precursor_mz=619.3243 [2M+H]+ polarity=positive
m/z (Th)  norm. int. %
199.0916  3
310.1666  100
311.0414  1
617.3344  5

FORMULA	C17H19N5O
INSTRUMENT	Bruker timsTOF Pro 2
COLLISION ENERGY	20 eV
CCS	239.3
